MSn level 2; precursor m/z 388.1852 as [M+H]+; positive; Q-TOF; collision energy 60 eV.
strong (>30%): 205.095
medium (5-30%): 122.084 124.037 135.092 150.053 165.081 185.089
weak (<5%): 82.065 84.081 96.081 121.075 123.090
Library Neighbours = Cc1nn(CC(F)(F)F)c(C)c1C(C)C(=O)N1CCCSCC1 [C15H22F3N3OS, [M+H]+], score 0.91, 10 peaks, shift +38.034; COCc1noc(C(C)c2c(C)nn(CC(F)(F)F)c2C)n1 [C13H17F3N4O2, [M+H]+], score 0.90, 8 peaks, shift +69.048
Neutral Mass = 387.1770
Formula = C18H24F3N3O3
Precursor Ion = C18H25F3N3O3+
Fragments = 205.095 C9H12F3N2+, 185.089 C9H11F2N2+, 135.092 C8H11N2+
Smiles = Cc1nn(CC(F)(F)F)c(C)c1C(C)C(=O)N1CCCC2(CC2C(=O)O)C1
